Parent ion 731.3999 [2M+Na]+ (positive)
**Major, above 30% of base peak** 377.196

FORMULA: C20H26N4O2
INSTRUMENT: Bruker timsTOF Pro 2
COLLISION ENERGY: 40 eV
CCS: 270.8
